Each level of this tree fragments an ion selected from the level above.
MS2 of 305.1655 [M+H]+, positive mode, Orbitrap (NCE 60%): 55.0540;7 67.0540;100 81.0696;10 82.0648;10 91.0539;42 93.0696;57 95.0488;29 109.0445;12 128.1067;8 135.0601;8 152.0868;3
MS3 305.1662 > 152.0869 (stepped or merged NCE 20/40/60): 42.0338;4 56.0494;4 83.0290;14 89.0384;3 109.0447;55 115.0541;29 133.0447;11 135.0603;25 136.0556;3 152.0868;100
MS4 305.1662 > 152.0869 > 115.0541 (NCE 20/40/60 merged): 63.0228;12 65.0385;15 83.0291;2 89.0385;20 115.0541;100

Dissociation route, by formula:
C17H22FN2O2+ -(C8H11NO2)-> C9H11FN+ -(FH4N)-> C9H7+
1. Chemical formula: C17H21FN2O2
2. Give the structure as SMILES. O=C(NC1CC1c1cccc(F)c1)N1C2CCC1C(CO)C2
